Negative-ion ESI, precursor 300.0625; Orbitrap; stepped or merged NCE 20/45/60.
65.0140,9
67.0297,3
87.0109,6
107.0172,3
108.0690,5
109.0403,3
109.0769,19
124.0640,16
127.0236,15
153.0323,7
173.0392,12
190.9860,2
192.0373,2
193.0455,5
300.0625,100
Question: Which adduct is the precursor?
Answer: [M-H]-
Question: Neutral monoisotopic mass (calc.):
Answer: 301.0697
Question: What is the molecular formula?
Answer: C12H13F2N3O2S
Question: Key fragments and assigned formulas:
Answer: 109.0769 C6H9N2-, 108.0690 C6H8N2-, 87.0109 C6HN-, 67.0297 C3H3N2-, 65.0140 C3HN2-
Question: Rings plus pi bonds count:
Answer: 7
Question: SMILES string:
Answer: CC(C)n1cnc(S(=O)(=O)Nc2ccc(F)c(F)c2)c1
Question: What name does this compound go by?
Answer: N-(3,4-difluorophenyl)-1-(propan-2-yl)-1H-imidazole-4-sulfonamide
